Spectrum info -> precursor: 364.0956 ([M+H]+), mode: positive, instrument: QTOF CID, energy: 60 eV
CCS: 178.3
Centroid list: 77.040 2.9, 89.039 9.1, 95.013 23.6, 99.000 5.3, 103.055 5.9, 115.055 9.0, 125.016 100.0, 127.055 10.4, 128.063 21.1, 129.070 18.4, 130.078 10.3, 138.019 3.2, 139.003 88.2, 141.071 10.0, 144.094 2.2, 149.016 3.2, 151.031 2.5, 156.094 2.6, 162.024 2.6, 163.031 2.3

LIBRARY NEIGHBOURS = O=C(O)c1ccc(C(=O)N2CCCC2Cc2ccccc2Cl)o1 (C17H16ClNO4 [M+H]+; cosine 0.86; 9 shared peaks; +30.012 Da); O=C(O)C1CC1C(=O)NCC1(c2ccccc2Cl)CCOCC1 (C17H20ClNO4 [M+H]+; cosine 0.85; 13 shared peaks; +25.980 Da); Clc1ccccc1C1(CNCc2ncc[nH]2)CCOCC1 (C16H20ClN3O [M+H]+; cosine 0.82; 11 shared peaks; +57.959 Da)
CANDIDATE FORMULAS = C12H13F4N7S (-1.7 ppm), C18H18ClNO5 (+2.7 ppm), C12H10F5N7O (+4.5 ppm), C15H17F3NO4P (+9.9 ppm); 110 CHNOPSFCl formulas within 10 ppm
FORMULA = C18H18ClNO5
FRAGMENTS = 141.071 C11H9+, 139.003 C6H3O4+, 130.078 C10H10+, 129.070 C10H9+, 128.063 C10H8+, 127.055 C10H7+, 125.016 C7H6Cl+, 95.013 C5H3O2+
SMILES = O=C(O)c1ccc(C(=O)NCC2(c3ccccc3Cl)CCOCC2)o1
NAME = 5-({[4-(2-chlorophenyl)oxan-4-yl]methyl}carbamoyl)furan-2-carboxylic acid
